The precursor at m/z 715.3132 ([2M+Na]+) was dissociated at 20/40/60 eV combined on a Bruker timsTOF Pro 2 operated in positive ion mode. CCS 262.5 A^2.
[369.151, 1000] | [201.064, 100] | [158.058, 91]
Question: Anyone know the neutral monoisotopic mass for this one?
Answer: 346.1617
Question: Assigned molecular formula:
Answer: C15H21F3N4O2
Question: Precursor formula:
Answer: C30H42F6N8NaO4+
